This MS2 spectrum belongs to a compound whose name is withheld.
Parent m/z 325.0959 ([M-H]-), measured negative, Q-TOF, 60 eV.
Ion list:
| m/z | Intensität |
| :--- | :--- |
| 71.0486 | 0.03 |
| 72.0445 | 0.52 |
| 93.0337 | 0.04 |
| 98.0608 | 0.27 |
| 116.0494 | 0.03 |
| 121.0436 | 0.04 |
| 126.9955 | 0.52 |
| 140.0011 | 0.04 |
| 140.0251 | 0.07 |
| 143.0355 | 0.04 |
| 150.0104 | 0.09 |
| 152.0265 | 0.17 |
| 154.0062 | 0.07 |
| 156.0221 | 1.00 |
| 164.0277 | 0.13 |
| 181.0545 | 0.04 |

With [M-H]- as the ion type, we get M = 325.0959 + 1.0073 = 326.1032.
formula_candidates=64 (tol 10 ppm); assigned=C15H19ClN2O4; error=-0.5 ppm; rdbe=7
How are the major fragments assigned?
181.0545 C9H10ClN2-, loss of C6H8O4
164.0277 C9H7ClN-, loss of C6H11NO4
152.0265 C8H7ClN-, loss of C7H11NO4
150.0104 C8H5ClN-, loss of C7H13NO4
98.0608 C5H8NO-, loss of C10H10ClNO3
72.0445 C3H6NO-, loss of C12H12ClNO3
The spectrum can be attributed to 2-({[5-chloro-2-(morpholin-4-yl)phenyl]methyl}carbamoyl)-2-methylacetic acid, C15H19ClN2O4, CC(C(=O)O)C(=O)NCc1cc(Cl)ccc1N1CCOCC1.
